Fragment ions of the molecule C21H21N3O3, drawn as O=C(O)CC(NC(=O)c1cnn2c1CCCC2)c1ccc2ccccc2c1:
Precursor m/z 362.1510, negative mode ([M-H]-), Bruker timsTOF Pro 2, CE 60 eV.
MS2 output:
93.0444 Th / 4 | 118.0396 Th / 3 | 119.0604 Th / 27 |
121.0769 Th / 100 | 164.0826 Th / 10
Collision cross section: 197.5
